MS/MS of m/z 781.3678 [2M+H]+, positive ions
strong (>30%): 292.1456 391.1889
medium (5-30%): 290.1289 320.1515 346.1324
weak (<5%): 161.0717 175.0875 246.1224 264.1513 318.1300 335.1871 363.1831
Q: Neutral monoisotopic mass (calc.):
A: 390.1804
Q: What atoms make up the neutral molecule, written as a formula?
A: C21H22N6O2
Q: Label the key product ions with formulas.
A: 391.1889 C21H23N6O2+; 320.1515 C18H18N5O+; 290.1289 C18H16N3O+
Q: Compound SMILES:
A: N1(C(=O)NCC)CCc2ccc(NC(=O)c3cn(-c4cccc(C)c4)nn3)cc21
Q: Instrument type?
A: Bruker timsTOF Pro 2
Q: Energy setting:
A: 40 eV
Q: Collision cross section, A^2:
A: 285.5
